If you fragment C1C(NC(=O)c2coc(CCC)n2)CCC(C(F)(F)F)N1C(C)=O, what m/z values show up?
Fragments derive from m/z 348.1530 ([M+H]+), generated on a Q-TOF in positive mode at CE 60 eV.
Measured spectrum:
152.069 100 C6H9F3N+
138.055 66 C7H8NO2+
110.060 30 C6H8NO+
124.038 21 C4H5F3N+
85.045 21
132.062 20 C6H8F2N+
98.022 17 C2H3F3N+
112.056 12
CCS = 172.2
